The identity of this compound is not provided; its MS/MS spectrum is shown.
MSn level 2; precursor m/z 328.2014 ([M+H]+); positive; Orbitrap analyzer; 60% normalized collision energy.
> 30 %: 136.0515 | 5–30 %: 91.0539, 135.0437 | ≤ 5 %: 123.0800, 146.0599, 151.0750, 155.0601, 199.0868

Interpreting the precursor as [M+H]+ gives M = 328.2014 - 1.0073, i.e. 327.1941 Da.
Accurate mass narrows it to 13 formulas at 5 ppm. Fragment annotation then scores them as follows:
C14H26ClN7 +0.9 ppm, 97%
C19H25N3O2 -1.7 ppm, 100%
C11H27ClFN7O -2.6 ppm, 86%
Fragment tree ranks C19H25N3O2 first (-1.7 ppm, RDBE 9).
Top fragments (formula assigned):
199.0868 C12H11N2O+, loss of C7H15NO
151.0750 C9H11O2+, loss of C10H15N3
146.0599 C9H8NO+, loss of C10H18N2O
135.0437 C8H7O2+, loss of C11H19N3
91.0539 C7H7+, loss of C12H19N3O2; benzyl/tropylium
Formula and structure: C19H25N3O2; COc1cccc(CN2CCN(Cc3cccnc3)CC2)c1OC
